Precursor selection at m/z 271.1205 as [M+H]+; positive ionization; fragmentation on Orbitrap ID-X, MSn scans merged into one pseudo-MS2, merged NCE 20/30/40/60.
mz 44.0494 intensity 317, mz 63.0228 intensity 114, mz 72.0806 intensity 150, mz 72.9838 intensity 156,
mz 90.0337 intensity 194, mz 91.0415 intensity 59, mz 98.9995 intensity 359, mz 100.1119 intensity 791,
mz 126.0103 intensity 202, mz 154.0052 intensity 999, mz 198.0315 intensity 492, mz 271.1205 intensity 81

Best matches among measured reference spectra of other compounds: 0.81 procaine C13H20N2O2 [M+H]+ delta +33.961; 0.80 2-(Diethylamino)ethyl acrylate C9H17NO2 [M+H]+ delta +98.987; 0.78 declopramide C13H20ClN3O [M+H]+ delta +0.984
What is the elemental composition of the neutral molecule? C13H19ClN2O2
Compound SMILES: c1c(N)ccc(C(=O)OCCN(CC)CC)c1Cl
Annotated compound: Chloroprocaine
